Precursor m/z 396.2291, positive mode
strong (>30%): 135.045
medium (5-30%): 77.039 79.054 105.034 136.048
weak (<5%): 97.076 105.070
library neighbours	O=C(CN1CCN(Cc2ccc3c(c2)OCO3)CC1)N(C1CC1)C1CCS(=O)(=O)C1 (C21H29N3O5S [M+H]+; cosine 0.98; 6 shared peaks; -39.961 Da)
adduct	[M+H]+
neutral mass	395.2209
formula	C23H29N3O3
precursor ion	C23H30N3O3+
groups	amide, tertiary amine, benzene ring, piperazine
smiles	CC(c1ccccc1)N(C)C(=O)CN1CCN(Cc2ccc3c(c2)OCO3)CC1
name	2-{4-[(1,3-dioxaindan-5-yl)methyl]piperazin-1-yl}-N-methyl-N-(1-phenylethyl)acetamide
instrument	Bruker timsTOF Pro 2
collision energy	60 eV
ccs	197.5
